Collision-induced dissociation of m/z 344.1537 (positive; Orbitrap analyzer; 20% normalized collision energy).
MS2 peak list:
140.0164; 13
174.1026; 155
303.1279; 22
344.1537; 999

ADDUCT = [M+H]+
CANDIDATE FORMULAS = C13H26FNO6S (-0.2 ppm), C17H21N5OS (-0.8 ppm), C14H22FN5O2S (-4.1 ppm), C15H28Cl2FNO2 (-4.9 ppm); 24 CHNOPSFCl formulas within 5 ppm
FORMULA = C17H21N5OS
GROUPS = amide; thiazole
SMILES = N1(c2cc3c(nn2)CCC3)CC(N(C)C(=O)c2sc(C)nc2C)C1
